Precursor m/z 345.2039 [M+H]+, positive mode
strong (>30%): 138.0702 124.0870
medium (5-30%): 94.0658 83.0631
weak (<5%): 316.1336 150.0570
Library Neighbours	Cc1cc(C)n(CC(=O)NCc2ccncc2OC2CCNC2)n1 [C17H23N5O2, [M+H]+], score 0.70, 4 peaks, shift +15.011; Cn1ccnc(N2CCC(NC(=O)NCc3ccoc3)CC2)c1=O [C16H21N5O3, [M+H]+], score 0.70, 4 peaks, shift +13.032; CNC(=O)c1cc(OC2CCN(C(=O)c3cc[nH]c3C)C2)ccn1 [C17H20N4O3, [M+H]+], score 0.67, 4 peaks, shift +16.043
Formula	C17H24N6O2
Rdbe	9
Groups	lactam; tertiary amine; piperazine; pyrazole
Smiles	Cc1cc(N2CCC(N3CCN(Cc4ccon4)CC3)C2=O)n(C)n1
Instrument	Bruker timsTOF Pro 2
Collision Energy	60 eV
Ccs	191.5
